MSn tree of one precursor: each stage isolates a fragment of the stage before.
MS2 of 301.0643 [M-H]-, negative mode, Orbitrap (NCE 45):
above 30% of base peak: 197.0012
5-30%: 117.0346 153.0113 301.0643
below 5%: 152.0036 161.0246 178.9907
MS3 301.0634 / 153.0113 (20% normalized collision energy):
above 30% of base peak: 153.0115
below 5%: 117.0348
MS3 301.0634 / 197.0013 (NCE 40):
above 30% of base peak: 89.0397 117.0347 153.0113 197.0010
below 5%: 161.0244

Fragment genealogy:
C17H14ClO3-, minus C9H8O2 gives C8H6ClO-
C17H14ClO3-, minus C8H8 gives C9H6ClO3-
{"formula": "C17H15ClO3", "smiles": "O=C(C=Cc1ccc(Cl)c(O)c1)OCCc1ccccc1"}
